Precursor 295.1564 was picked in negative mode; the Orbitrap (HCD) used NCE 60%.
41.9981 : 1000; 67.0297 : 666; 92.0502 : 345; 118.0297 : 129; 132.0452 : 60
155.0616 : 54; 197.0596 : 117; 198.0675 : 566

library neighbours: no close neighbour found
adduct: [M-H]-
neutral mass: 296.1637
formula: C17H20N4O
precursor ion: C17H19N4O-
smiles: O=C(Nc1cccc(Cn2ccnc2)c1)N1C2CCC1CC2
